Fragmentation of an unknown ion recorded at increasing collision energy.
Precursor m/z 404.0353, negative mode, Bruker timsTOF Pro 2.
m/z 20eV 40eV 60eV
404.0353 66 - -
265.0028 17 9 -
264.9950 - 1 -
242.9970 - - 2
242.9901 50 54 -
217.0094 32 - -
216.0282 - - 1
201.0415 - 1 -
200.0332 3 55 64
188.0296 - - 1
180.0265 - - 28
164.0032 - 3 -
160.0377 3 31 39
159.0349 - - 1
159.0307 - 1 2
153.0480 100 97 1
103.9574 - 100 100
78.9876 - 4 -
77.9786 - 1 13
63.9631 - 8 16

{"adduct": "[M-H]-", "formula": "C17H15ClF3NO3S", "smiles": "CC(c1ccc(Cl)cc1)S(=O)(=O)CC(=O)Nc1ccc(C(F)(F)F)cc1", "name": "2-[1-(4-chlorophenyl)ethanesulfonyl]-N-[4-(trifluoromethyl)phenyl]acetamide"}
